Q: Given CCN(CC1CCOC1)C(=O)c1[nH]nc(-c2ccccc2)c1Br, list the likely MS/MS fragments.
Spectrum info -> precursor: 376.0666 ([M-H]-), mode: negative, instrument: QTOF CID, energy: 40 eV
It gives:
78.9197 97,
117.9305 29,
141.0463 6,
220.9724 78,
222.9648 2,
248.9648 3,
275.9770 3,
376.0669 100
